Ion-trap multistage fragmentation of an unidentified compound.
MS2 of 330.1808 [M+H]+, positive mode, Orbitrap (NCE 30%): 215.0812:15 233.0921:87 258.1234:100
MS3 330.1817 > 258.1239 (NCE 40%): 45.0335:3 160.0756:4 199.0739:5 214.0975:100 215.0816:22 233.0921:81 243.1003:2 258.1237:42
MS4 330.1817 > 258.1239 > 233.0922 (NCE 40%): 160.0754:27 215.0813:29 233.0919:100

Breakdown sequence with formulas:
C18H24N3O3+ -(C4H8O)-> C14H16N3O2+
formula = C18H23N3O3
smiles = COc1cccc(-c2nc(C(=O)N3CCOCC3(C)C)c(C)[nH]2)c1
